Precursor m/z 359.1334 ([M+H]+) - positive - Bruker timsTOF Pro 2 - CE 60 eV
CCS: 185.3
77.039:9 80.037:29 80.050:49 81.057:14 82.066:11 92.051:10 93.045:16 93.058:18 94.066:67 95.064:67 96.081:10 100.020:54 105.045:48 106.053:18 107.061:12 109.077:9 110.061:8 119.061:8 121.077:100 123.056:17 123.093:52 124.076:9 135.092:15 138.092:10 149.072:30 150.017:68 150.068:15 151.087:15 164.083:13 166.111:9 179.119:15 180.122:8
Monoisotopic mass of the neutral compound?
358.1253
Formulas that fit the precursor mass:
C10H23N4O8P (+2.2 ppm), C15H17F3N4O3 (+2.4 ppm), C13H17ClF2N8 (+7.9 ppm); 89 CHNOPSFCl formulas within 10 ppm
Which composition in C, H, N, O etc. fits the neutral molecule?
C15H17F3N4O3
RDBE:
8
Q: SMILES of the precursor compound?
C(F)(F)(F)c1cc(CNC(=O)c2c3c(nn2C)C(C)OC(C)C3)on1
